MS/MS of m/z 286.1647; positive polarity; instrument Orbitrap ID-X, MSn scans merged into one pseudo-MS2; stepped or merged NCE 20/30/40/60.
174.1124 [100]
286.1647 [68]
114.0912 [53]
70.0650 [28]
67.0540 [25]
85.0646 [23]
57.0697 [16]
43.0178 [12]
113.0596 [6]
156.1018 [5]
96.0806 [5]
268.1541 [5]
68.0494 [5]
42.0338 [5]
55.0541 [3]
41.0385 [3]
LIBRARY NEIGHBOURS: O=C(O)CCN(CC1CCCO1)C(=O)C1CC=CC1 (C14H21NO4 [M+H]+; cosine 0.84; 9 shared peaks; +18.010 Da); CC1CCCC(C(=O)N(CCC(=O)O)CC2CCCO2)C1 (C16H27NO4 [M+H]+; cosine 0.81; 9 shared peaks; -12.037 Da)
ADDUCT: [M+H]+
FORMULA: C14H23NO5
FRAGMENTS: 174.1124 C8H16NO3+, 114.0912 C6H12NO+, 70.0650 C4H8N+
SMILES: O=C(O)CCN(CC1CCCO1)C(=O)C1CCCOC1
NAME: 3-[1-(oxan-3-yl)-N-[(oxolan-2-yl)methyl]formamido]propanoic acid
